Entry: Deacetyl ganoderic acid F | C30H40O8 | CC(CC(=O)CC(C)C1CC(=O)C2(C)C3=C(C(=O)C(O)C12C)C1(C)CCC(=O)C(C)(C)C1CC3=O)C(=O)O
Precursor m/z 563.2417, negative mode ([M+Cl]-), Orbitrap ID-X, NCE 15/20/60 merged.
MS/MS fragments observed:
59.013 5
189.127 19
273.149 4
299.165 25
301.144 45
343.156 6
435.218 60
465.265 14
479.207 20
509.254 100
527.263 5
